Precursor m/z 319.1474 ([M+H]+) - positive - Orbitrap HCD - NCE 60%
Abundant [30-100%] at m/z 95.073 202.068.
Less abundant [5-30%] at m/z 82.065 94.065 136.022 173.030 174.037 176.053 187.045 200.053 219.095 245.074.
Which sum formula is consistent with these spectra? C17H22N2O2S
Assigned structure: CC(C)(C)OC(=O)N1CCC(c2nc3ccccc3s2)CC1
